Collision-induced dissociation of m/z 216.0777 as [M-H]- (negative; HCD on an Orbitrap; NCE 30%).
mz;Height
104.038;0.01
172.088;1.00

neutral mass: 217.0851
neutral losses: CO2 (carbon dioxide) to 172.088
formula: C11H11N3O2
rdbe: 8
smiles: Cn1ncc2c(C(=O)O)cc(C3CC3)nc21
name: 6-cyclopropyl-1-methyl-1H-pyrazolo[3,4-b]pyridine-4-carboxylic acid
